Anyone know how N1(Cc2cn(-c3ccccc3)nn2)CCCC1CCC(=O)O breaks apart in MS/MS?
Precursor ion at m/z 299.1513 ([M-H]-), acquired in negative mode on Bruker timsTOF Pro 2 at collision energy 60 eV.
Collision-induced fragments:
92.0496/0.896|116.0497/0.988|142.0847/1.000
143.0588/0.239|143.0626/0.151
